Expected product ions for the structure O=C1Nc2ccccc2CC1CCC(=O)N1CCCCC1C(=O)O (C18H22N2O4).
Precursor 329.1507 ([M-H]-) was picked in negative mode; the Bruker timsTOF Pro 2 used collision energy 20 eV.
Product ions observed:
# low (0-5%)
146.0611 [C9H8NO-]
# mid (5-30%)
158.0606 [C10H8NO-], 200.0716 [C12H10NO2-]
# high (30-100%)
128.0719 [C6H10NO2-], 329.1508 [C18H21N2O4-]
